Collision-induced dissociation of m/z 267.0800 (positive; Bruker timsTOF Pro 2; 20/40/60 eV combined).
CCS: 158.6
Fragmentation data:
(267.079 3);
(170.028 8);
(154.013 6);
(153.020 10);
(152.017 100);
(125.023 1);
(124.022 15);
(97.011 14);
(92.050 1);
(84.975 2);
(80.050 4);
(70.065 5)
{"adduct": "[M+H]+", "formula": "C12H14N2O3S", "precursor_ion": "C12H15N2O3S+", "groups": "carboxylic acid; amide; thiazole", "smiles": "O=C(O)CN(C(=O)c1csc(C2CC2)n1)C1CC1"}
